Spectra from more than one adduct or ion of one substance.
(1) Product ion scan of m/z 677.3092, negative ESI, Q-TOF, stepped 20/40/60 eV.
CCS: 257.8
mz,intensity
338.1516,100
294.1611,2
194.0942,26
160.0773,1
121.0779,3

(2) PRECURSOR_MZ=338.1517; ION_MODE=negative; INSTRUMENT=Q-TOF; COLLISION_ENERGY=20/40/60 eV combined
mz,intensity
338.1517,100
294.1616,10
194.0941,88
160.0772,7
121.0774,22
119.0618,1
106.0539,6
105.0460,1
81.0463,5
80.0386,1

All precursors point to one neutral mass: 339.1582 from 677.3092 as [2M-H]-, 339.1590 from 338.1517 as [M-H]-.
Formula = C19H21N3O3
Fragments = from the [2M-H]- precursor, 338.1516 C19H20N3O3-, 194.0942 C9H12N3O2-, 121.0779 C7H9N2-
Smiles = Cn1cncc1C1CN(C(=O)C2CCc3ccccc32)CC1C(=O)O
